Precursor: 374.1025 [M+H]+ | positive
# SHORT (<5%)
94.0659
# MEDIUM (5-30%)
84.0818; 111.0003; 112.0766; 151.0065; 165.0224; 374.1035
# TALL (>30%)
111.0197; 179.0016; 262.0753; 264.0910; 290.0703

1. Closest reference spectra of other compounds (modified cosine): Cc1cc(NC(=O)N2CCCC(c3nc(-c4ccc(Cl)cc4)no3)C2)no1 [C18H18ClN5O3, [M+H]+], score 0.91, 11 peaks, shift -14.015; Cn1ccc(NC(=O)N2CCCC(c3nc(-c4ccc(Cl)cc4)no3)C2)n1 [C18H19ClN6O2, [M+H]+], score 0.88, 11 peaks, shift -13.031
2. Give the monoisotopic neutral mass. 373.0942
3. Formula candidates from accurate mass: C17H16ClN5O3 (+2.8 ppm), C12H22ClFN3O5P (-4.7 ppm), C14H16FN3O8 (+8.3 ppm), C11H21ClFN5O4S (-9.3 ppm); 120 CHNOPSFCl formulas within 10 ppm
4. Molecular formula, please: C17H16ClN5O3
5. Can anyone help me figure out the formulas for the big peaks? 290.0703 C14H13ClN3O2+; 264.0910 C13H15ClN3O+; 262.0753 C13H13ClN3O+; 179.0016 C8H4ClN2O+; 111.0197 C4H3N2O2+
6. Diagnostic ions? 84.0818 = tetrahydropyridinium (piperidine type)
7. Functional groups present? urea, benzene ring, piperidine, aryl chloride
8. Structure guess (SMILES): C1CCN(C(=O)Nc2ccon2)CC1c1nc(-c2ccc(Cl)cc2)no1
9. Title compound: 3-[3-(4-chlorophenyl)-1,2,4-oxadiazol-5-yl]-N-(1,2-oxazol-3-yl)piperidine-1-carboxamide
10. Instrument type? Bruker timsTOF Pro 2
11. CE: 20/40/60 eV combined
12. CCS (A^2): 180.4
